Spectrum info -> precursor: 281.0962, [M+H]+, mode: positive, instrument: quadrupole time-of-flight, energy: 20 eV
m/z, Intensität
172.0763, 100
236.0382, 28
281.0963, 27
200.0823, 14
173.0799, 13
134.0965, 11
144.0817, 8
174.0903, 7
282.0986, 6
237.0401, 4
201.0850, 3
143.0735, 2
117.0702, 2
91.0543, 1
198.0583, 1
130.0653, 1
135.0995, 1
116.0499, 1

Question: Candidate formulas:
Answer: C10H17FN2O4S (-1.4 ppm), C13H16N2O3S (+2.7 ppm), C11H21O4PS (-3.2 ppm); 34 CHNOPSFCl formulas within 10 ppm
Question: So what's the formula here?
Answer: C13H16N2O3S
Question: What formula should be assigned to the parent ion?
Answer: C13H17N2O3S+
Question: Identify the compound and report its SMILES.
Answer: C#CCNC(=O)Cc1ccc(S(=O)(=O)NCC)cc1
Question: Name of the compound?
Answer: 2-[4-(ethylsulfamoyl)phenyl]-N-(prop-2-yn-1-yl)acetamide
